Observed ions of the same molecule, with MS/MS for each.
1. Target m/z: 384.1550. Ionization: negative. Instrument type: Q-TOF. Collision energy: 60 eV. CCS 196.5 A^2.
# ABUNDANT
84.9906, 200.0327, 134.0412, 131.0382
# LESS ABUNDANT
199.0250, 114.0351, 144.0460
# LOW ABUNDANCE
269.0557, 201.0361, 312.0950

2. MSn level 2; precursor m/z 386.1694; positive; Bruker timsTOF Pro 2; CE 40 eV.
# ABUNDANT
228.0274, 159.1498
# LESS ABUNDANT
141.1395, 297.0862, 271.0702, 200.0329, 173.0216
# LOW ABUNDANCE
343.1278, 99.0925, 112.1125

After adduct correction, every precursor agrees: 385.1623 from 384.1550 as [M-H]-; 385.1621 from 386.1694 as [M+H]+.
Formula: C18H22F3N3O3
Fragments: from the [M+H]+ precursor, 297.0862 C14H12F3N2O2+, 271.0702 C12H10F3N2O2+, 228.0274 C10H5F3NO2+, 159.1498 C8H19N2O+, 141.1395 C8H17N2+
Smiles: CCC(O)CN1CCN(C(=O)c2cc3ccc(OC(F)(F)F)cc3[nH]2)CC1
